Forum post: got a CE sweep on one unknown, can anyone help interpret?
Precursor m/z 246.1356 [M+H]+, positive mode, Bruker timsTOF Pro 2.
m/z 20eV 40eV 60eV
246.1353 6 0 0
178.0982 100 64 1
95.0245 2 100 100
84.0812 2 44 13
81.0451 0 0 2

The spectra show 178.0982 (C9H12N3O+) as the strongest signal at low energy, with 95.0245 (C4H3N2O+) taking its place at high energy.
Elemental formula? C12H15N5O. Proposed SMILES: c1cc(C(=O)N2CCCC2Cn2cccn2)n[nH]1.
